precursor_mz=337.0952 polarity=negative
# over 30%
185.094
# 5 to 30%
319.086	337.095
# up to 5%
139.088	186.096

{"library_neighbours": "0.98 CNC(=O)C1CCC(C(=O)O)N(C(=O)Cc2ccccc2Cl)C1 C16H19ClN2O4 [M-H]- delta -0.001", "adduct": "[M-H]-", "candidate_formulas": "C16H19ClN2O4 (-2.5 ppm), C19H18ClF3 (-7.2 ppm), C15H24Cl2O4 (-8.0 ppm), C9H21ClF2N4O3S (+10.0 ppm); 83 CHNOPSFCl formulas within 10 ppm", "formula": "C16H19ClN2O4", "precursor_ion": "C16H18ClN2O4-", "groups": "carboxylic acid, amide, benzene ring, piperidine, aryl chloride", "name": "(2S,5S)-1-[2-(3-chlorophenyl)acetyl]-5-(methylcarbamoyl)piperidine-2-carboxylic acid", "smiles": "CNC(=O)C1CCC(C(=O)O)N(C(=O)Cc2cccc(Cl)c2)C1", "instrument": "Bruker timsTOF Pro 2", "collision_energy": "20 eV", "ccs": "178.4"}
